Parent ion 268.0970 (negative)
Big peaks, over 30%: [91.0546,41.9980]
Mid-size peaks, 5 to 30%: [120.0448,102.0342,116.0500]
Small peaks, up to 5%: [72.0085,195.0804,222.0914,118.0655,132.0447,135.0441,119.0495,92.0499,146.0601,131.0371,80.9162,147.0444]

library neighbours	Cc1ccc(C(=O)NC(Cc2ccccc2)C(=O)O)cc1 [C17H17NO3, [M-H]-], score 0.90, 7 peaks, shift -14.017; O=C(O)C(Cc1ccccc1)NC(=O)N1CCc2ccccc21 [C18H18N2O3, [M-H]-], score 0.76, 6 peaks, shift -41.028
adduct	[M-H]-
formula	C16H15NO3
fragments	120.0448 C7H6NO-; 91.0546 C7H7-; 41.9980 CNO-
np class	Amino acids and Peptides > Small peptides
groups	carboxylic acid, amide, benzene ring
name	N-Benzoyl-l-phenylalanine
smiles	O=C(NC(Cc1ccccc1)C(=O)O)c1ccccc1
instrument	Orbitrap ID-X
collision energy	NCE 60
